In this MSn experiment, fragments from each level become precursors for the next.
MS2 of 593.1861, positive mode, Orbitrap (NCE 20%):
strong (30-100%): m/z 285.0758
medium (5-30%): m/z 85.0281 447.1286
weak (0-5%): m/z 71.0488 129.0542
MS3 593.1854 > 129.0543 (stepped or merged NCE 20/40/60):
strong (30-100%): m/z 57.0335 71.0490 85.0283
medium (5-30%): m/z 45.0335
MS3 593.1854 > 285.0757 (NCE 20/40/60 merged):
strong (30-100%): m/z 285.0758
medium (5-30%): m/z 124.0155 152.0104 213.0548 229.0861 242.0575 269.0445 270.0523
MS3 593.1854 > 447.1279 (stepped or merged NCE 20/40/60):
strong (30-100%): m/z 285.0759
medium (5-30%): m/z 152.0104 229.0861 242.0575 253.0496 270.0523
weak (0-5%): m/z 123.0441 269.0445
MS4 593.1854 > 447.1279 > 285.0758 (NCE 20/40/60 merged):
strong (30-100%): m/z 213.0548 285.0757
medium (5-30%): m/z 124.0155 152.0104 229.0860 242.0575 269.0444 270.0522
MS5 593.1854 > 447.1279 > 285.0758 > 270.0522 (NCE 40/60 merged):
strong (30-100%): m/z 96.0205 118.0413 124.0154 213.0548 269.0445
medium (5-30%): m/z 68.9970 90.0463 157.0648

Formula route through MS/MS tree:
C28H33O14+ -(C22H24O11)-> C6H9O3+
C28H33O14+ -(C12H20O9)-> C16H13O5+
C28H33O14+ -(C6H10O4)-> C22H23O10+ -(C6H10O5)-> C16H13O5+ -(CH3)-> C15H10O5+
Adduct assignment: [M+H]+. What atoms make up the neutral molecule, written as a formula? C28H32O14. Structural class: Isoflavonoids / Isoflavonoid O-glycosides. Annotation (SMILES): COc1ccc(-c2coc3cc(OC4OC(COC5OC(C)C(O)C(O)C5O)C(O)C(O)C4O)cc(O)c3c2=O)cc1.
